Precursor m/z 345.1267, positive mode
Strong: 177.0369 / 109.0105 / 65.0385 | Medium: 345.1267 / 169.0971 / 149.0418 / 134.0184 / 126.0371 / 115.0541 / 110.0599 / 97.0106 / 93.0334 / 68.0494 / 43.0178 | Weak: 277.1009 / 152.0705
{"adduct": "[M+H]+", "formula": "C18H20N2O3S", "precursor_ion": "C18H21N2O3S+", "fragments": "177.0369 C10H9OS+; 169.0971 C8H13N2O2+; 110.0599 C6H8NO+; 109.0105 C6H5S+; 65.0385 C5H5+", "groups": "amide; furan; thiophene", "smiles": "Cc1noc(C)c1CCC(=O)NCC(c1ccsc1)c1ccco1", "instrument": "Orbitrap ID-X, MSn scans merged into one pseudo-MS2", "collision_energy": "NCE 15/20/40/60 merged"}
